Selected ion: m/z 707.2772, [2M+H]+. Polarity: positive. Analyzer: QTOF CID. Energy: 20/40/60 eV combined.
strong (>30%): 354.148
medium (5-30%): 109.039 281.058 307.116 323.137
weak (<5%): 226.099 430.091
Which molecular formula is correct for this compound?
C17H18F3N3O2
Functional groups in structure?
amide; benzene ring; morpholine; pyrazole; trifluoromethyl
What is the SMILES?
Cc1[nH]ncc1C(=O)N1CC(c2cccc(C(F)(F)F)c2)OCC1C
